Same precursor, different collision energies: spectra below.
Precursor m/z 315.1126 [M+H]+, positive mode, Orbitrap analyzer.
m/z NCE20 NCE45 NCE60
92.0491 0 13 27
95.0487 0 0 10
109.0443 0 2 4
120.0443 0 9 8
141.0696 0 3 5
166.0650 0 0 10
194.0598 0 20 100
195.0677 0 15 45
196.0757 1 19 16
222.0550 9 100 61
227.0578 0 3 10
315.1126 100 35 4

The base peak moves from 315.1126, C20H15N2O2+, at the lowest energy to 194.0598, C13H8NO+, at the highest.
Question: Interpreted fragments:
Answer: 222.0550 C14H8NO2+; 196.0757 C13H10NO+; 195.0677 C13H9NO+; 194.0598 C13H8NO+; 166.0650 C12H8N+; 92.0491 C6H6N+
Question: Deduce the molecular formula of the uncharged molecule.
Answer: C20H14N2O2
Question: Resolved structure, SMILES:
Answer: O=C(Nc1ccccc1)c1ccc(-c2nc3ccccc3o2)cc1
